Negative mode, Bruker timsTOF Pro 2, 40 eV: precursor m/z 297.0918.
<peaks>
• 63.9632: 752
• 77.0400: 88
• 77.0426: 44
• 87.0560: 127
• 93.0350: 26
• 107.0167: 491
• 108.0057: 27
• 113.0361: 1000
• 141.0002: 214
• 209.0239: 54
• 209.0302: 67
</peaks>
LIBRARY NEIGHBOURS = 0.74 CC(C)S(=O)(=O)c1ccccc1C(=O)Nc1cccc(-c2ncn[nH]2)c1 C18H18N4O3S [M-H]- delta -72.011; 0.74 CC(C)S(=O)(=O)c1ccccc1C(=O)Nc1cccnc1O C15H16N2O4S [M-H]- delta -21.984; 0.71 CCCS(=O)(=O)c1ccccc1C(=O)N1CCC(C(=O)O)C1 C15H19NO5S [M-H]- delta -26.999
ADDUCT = [M-H]-
FORMULA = C13H18N2O4S
GROUPS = amide, sulfone, benzene ring
SMILES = O=S(=O)(CCC)c1ccccc1C(=O)NC(C)C(N)=O
